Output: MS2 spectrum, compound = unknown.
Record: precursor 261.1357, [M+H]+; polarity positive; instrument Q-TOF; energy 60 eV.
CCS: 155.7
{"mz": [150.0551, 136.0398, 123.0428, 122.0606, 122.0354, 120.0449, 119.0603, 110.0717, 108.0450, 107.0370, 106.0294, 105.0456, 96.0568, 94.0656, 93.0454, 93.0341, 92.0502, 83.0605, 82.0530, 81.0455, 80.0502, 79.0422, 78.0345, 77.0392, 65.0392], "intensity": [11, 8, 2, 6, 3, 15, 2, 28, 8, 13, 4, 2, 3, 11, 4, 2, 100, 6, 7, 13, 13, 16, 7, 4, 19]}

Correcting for [M+H]+, the parent compound comes out at 261.1357 - 1.0073 = 260.1284 Da.
Elemental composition C13H16N4O2 (+4.2 ppm, RDBE 8), picked from 13 formulas within 10 ppm.
Going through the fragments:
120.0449 C7H6NO+, loss of C6H11N3O
110.0717 C5H8N3+, loss of C8H9NO2
92.0502 C6H6N+, loss of C7H11N3O2
80.0502 C5H6N+, loss of C8H11N3O2
79.0422 C5H5N+, loss of C8H12N3O2
Fragment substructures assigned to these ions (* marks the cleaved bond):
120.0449 *c1ccc(C)nc1OC
110.0717 *N(C)c1ccn(C)n1
92.0502 *c1ccc(C)nc1*
Pretty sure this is COc1nc(C)ccc1C(=O)N(C)c1ccn(C)n1 - formula checks out as C13H16N4O2.
